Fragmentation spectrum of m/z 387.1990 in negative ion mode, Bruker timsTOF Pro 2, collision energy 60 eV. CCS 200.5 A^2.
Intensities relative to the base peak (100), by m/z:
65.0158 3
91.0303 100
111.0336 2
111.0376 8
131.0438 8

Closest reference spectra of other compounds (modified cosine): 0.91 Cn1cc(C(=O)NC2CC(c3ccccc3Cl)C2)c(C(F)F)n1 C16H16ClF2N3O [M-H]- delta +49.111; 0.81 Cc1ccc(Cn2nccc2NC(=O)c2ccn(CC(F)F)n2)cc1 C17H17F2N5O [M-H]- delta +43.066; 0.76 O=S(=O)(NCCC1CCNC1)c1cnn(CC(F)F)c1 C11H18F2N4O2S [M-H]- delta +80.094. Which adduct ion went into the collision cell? [M-H]-. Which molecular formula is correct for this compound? C21H26F2N4O. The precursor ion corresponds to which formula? C21H25F2N4O-. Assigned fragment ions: 131.0438 C5H5F2N2-; 91.0303 C5H3N2-. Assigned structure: N(CC1CN(Cc2ccccc2)CC12CCC2)C(=O)c1cn(C)nc1C(F)F.
